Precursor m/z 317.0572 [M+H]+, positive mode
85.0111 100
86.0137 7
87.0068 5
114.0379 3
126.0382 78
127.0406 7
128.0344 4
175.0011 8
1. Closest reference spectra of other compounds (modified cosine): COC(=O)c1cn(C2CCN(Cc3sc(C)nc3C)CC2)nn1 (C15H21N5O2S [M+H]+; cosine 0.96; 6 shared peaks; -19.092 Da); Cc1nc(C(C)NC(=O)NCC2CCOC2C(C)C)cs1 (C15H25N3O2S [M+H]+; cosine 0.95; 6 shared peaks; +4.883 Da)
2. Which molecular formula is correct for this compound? C13H11F3N2O2S
3. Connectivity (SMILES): Cc1nc(CNC(=O)c2cc(F)c(F)c(O)c2F)c(C)s1
4. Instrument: Bruker timsTOF Pro 2
5. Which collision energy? 40 eV
6. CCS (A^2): 167.2
